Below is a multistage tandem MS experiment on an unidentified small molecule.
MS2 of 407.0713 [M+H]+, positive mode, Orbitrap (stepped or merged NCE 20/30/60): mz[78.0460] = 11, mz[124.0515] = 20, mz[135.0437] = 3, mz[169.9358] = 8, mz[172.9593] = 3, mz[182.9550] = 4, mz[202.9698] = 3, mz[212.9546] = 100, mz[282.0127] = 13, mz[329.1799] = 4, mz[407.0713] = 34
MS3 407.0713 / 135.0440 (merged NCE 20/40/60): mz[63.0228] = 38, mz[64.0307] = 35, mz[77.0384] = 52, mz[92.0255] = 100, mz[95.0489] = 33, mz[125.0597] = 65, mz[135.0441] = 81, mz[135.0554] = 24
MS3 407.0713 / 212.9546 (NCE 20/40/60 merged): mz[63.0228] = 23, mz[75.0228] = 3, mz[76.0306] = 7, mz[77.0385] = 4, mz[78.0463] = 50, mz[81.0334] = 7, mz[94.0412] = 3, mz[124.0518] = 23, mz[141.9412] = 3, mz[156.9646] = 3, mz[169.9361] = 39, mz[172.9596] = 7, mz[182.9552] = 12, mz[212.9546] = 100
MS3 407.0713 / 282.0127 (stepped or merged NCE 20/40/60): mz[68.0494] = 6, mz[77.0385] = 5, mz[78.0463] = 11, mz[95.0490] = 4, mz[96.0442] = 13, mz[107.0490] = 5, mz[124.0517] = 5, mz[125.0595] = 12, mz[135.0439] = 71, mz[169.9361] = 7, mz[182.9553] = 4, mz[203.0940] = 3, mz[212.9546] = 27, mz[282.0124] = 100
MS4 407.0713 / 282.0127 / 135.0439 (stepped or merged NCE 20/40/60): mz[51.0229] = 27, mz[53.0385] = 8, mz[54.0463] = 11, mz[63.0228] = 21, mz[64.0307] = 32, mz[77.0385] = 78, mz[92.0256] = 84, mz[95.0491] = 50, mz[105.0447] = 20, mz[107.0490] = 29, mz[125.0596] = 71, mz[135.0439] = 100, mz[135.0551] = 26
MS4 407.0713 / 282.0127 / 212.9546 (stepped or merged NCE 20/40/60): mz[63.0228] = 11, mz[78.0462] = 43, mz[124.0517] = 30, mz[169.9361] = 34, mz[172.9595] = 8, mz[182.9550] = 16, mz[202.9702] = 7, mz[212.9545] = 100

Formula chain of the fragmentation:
C17H20BrN4O3+, minus C9H13BrN4O gives C8H7O2+
C17H20BrN4O3+, minus C9H14N4O gives C8H6BrO2+
C17H20BrN4O3+, minus C5H7N3O gives C12H13BrNO2+, minus C4H6BrN gives C8H7O2+
C17H20BrN4O3+, minus C5H7N3O gives C12H13BrNO2+, minus C4H7N gives C8H6BrO2+
1. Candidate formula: C17H19BrN4O3
2. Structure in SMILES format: COc1ccc(Br)c(C(=O)N2CCC(n3cc(NC(C)=O)cn3)C2)c1
